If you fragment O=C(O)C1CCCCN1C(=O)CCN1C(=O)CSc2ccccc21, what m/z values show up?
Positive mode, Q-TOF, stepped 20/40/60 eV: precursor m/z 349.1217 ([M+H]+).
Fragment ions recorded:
30-100%	150.038 [C8H8NS+] 178.033 [C9H8NOS+] 220.044 [C11H10NO2S+]
5-30%	84.082 [C5H10N+] 117.058 [C8H7N+] 138.092 [C8H12NO+] 166.033 [C8H8NOS+] 166.087 [C9H12NO2+] 206.019 349.118
0-5%	109.011 [C6H5S+] 130.087 [C6H12NO2+] 141.059 331.112 [C17H19N2O3S+]
CCS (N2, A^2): 179.9
